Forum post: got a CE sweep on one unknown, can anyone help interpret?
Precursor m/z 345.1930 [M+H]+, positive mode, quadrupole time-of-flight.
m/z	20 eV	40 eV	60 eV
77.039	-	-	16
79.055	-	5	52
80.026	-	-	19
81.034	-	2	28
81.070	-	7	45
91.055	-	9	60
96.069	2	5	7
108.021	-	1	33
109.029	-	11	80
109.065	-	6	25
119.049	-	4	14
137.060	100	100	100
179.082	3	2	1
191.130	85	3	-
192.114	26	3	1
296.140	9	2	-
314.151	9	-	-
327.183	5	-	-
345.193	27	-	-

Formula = C18H24N4O3
Smiles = CCCc1occc1C(=O)NC1CCC(=O)N(C)C1c1ccnn1C
